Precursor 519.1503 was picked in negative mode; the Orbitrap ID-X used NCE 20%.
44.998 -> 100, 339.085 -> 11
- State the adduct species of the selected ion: [M+HCOO]-
- Formula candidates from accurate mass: C25H27FO6S (+1.8 ppm), C27H27N2O2PS (-2.1 ppm), C13H28ClF4N6O4P (-2.8 ppm), C13H29Cl2N10O3P (-3.8 ppm); 177 CHNOPSFCl formulas within 5 ppm
- What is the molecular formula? C25H27FO6S
- Enter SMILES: c1cc(-c2ccccc2F)sc1Cc1cc(C2(OC)OC(CO)C(O)C(O)C2O)ccc1C
